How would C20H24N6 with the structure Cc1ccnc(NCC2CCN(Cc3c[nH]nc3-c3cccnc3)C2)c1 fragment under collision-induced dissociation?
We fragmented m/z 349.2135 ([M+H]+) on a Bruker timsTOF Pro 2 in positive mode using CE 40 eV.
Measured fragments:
<ions>
  <pt Mz="192.1499" h="100"/>
  <pt Mz="175.1233" h="10"/>
  <pt Mz="163.1233" h="5"/>
  <pt Mz="160.0879" h="9"/>
  <pt Mz="158.0717" h="72"/>
  <pt Mz="131.0617" h="16"/>
  <pt Mz="130.0656" h="27"/>
  <pt Mz="121.0767" h="11"/>
  <pt Mz="118.0530" h="8"/>
  <pt Mz="109.0763" h="9"/>
  <pt Mz="84.0813" h="11"/>
</ions>
